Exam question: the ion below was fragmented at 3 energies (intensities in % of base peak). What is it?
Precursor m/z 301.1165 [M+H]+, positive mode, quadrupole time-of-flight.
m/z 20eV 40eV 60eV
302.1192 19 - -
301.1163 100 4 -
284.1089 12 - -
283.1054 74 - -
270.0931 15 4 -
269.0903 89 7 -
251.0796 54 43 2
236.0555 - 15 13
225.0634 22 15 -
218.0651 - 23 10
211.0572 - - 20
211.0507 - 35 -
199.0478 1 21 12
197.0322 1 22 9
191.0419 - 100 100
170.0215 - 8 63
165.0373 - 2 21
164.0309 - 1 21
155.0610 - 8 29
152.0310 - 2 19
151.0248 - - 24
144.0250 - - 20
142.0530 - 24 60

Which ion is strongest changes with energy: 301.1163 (C14H16F3N2O2+) at the low end, 191.0419 (C10H5F2N2+) at the high end.
MolecularFormula:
C14H15F3N2O2
Best-matching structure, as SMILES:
FC(F)(F)c1cc(N2CC(OC)CC2CO)ccc1C#N
